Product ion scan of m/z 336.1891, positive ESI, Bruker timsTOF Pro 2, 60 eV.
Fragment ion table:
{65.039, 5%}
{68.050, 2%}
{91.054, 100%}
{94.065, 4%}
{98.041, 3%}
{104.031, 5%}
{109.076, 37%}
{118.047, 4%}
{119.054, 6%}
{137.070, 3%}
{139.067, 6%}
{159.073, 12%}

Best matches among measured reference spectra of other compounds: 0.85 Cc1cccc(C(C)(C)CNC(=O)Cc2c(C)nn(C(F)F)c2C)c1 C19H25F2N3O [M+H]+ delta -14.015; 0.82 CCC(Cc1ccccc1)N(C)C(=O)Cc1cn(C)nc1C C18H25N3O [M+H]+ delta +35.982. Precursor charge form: [M+H]+. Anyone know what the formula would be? C18H23F2N3O. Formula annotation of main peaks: 159.073 C7H9F2N2+, 139.067 C7H8FN2+, 109.076 C6H9N2+, 94.065 C6H8N+, 91.054 C7H7+. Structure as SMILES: CCC(CNC(=O)Cc1c(C)nn(C(F)F)c1C)c1ccccc1.
